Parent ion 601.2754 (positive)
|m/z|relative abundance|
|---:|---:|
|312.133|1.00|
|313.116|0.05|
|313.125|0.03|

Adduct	[2M+Na]+
Formula	C15H19N3O3
Fragments	312.133 C15H19N3NaO3+
Instrument	Bruker timsTOF Pro 2
Collision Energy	20 eV
Ccs	233.2
